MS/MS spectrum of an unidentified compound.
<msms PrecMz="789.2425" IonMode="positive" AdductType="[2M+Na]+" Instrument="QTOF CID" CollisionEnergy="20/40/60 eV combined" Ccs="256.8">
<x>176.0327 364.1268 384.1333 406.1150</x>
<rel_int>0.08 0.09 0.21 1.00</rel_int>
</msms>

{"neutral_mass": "383.1257", "precursor_ion": "C36H34F8N6NaO4+", "formula": "C18H17F4N3O2", "rdbe": "10", "groups": "amide, lactam, benzene ring, trifluoromethyl, aryl fluoride", "smiles": "CN(C(=O)c1cn(C)cc1C(F)(F)F)C1CCN(c2ccccc2F)C1=O"}
